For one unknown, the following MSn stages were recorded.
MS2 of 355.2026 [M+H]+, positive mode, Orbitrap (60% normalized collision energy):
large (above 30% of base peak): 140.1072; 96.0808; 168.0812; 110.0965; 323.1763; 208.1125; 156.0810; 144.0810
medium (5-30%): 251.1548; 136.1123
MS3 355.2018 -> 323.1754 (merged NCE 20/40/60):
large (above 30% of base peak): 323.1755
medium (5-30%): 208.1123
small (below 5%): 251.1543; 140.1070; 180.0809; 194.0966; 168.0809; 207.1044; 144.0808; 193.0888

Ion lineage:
C21H27N2O3+ -(CH4O)-> C20H23N2O2+
Which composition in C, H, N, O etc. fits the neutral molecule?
C21H26N2O3
Resolved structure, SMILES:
COC(=O)C1=C2Nc3ccccc3C23CCN2CCCC(C(C)O)(C1)C23
Identify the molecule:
Minovincinine
